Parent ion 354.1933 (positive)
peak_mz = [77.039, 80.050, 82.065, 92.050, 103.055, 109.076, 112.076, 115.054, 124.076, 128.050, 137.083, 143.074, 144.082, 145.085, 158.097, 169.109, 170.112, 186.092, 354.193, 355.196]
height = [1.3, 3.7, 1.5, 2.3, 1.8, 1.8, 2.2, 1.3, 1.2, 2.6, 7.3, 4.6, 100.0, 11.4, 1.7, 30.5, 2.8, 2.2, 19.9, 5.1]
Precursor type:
[M+H]+
Possible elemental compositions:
C19H23N5O2 (+2.4 ppm), C14H21F2N9 (-7.9 ppm), C17H33Cl2NO2 (-8.0 ppm); 33 CHNOPSFCl formulas within 10 ppm
Suggest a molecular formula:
C19H23N5O2
Which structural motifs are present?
amide; methoxy; benzene ring; indole; pyrrolidine
Name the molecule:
1-[(3S,4S)-3-methoxy-4-(1H-1,2,3-triazol-4-yl)pyrrolidin-1-yl]-3-(1-methyl-1H-indol-3-yl)propan-1-one
SMILES:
COC1CN(C(=O)CCc2cn(C)c3ccccc23)CC1c1c[nH]nn1
MS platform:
Bruker timsTOF Pro 2
Which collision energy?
20/40/60 eV combined
CCS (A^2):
185.9
